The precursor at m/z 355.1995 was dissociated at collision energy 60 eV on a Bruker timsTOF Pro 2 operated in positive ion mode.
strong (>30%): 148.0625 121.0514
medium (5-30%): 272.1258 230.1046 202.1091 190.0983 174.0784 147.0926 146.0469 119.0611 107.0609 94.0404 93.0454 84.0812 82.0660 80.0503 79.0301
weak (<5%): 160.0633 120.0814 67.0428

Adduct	[M+H]+
Formula	C17H22N8O
Groups	primary amine; aniline nitrogen; piperidine
Name	1-[5-(1-{[1,2,4]triazolo[4,3-b]pyridazin-6-yl}piperidin-4-yl)-1,2,4-oxadiazol-3-yl]cyclopentan-1-amine
Smiles	NC1(c2noc(C3CCN(c4ccc5nncn5n4)CC3)n2)CCCC1
